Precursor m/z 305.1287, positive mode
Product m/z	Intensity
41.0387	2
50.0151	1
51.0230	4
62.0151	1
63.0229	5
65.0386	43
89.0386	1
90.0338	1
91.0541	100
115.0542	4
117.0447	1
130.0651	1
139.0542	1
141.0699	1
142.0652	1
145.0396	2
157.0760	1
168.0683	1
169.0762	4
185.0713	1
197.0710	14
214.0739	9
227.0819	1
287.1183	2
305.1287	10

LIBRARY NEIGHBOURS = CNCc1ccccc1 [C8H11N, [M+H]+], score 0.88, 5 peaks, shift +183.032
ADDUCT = [M+H]+
CANDIDATE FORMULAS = C10H18FN6O2P (+0.4 ppm), C19H16N2O2 (+0.8 ppm), C9H14F2N8O2 (+2.1 ppm), C14H17ClN6 (+3.6 ppm); 21 CHNOPSFCl formulas within 5 ppm
FORMULA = C19H16N2O2
PRECURSOR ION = C19H17N2O2+
SMILES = OCc1ccc(-c2nn(Cc3ccccc3)c3ccccc23)o1
NAME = yc-1
INSTRUMENT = Orbitrap ID-X, MSn scans merged into one pseudo-MS2
COLLISION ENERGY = NCE 20/30/40/60 merged
